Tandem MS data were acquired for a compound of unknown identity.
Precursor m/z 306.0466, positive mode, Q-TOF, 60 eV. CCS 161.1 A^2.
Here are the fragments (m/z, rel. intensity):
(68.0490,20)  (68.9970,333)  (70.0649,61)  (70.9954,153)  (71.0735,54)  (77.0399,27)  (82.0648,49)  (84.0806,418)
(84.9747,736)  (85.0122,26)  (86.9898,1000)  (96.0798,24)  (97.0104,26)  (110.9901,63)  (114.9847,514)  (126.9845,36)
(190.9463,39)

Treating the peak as [M+H]+ leaves a neutral of 306.0466 - 1.0073 = 305.0393 Da.
Formula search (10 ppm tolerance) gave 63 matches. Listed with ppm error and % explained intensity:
C9H9F2N5O3S -0.3 ppm, 99%
C11H15NO5S2 +0.5 ppm, 100%
C10H13FN3O3PS -2.0 ppm, 100%
C11H13ClFN3O2S -2.6 ppm, 100%
Fragment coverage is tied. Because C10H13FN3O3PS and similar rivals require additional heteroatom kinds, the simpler C11H15NO5S2 is chosen (+0.5 ppm; RDBE 5).
The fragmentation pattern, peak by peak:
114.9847 C4H3O2S+, loss of C7H13NO3S
110.9901 C5H3OS+, loss of C6H13NO4S
84.0806 C5H10N+, loss of C6H6O5S2
71.0735 C4H9N+, loss of C7H7O5S2
70.0649 C4H8N+, loss of C7H8O5S2
Substructures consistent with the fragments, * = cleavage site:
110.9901 *C(=O)c1ccc(*)s1
ID: CC1OCCN(S(=O)(=O)c2ccc(C(=O)O)s2)C1C  FORMULA: C11H15NO5S2
